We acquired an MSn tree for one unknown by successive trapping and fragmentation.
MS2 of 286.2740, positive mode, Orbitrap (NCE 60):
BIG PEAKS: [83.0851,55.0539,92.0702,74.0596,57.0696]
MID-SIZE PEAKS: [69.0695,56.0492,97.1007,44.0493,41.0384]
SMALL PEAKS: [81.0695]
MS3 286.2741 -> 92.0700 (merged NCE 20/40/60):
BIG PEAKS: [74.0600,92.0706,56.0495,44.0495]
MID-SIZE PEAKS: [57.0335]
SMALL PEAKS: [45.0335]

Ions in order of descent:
C17H36NO2+ -(C14H26)-> C3H10NO2+
The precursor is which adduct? [M+H]+. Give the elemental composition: C17H35NO2. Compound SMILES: CC1CCC(C(C)C)C(OCC(O)CNC(C)(C)C)C1.
